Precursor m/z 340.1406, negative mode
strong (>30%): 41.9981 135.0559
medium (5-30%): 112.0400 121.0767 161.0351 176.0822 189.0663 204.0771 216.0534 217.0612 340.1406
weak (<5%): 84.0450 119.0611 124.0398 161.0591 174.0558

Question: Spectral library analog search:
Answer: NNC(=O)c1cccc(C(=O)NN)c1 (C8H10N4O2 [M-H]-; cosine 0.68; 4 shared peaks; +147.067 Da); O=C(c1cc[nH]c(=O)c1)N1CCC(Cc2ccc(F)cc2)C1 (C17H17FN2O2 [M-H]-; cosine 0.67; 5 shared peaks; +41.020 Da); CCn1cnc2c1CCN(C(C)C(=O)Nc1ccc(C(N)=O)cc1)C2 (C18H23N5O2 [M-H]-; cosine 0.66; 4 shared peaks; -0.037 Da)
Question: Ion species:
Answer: [M-H]-
Question: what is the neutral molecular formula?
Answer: C17H19N5O3
Question: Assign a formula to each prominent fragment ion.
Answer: 189.0663 C10H9N2O2-; 135.0559 C7H7N2O-; 41.9981 CNO-
Question: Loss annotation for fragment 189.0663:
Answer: C7H9N3O
Question: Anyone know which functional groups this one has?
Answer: amide; lactam; benzene ring; pyrazole
Question: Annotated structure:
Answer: CN1C(=O)CC(C(=O)Nc2cccc(C(N)=O)c2)C1c1ccnn1C
Question: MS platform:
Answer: Orbitrap ID-X
Question: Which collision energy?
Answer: NCE 45%
